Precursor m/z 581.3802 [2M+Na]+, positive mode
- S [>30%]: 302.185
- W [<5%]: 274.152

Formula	C15H25N3O2
Name	N-{[1-(2-hydroxyethyl)cyclobutyl]methyl}-5-methyl-1-(propan-2-yl)-1H-pyrazole-3-carboxamide
Smiles	Cc1cc(C(=O)NCC2(CCO)CCC2)nn1C(C)C
Instrument	Bruker timsTOF Pro 2
Collision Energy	60 eV
Ccs	252.3
